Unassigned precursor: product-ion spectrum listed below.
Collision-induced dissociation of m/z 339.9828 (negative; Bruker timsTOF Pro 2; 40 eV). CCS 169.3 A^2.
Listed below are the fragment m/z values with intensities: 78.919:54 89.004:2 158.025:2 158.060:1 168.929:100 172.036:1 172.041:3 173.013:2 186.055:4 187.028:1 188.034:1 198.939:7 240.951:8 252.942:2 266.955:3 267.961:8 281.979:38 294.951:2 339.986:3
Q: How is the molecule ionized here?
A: [M-H]-
Q: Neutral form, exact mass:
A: 340.9899
Q: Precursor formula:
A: C13H11BrNO5-
Q: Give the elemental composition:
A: C13H12BrNO5
Q: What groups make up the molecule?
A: lactone; amide; benzene ring; aryl bromide
Q: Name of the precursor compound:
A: 7-bromo-N-(3-methyl-2-oxooxolan-3-yl)-1,3-dioxaindane-5-carboxamide
Q: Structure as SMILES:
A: C1CC(C)(NC(=O)c2cc(Br)c3c(c2)OCO3)C(=O)O1
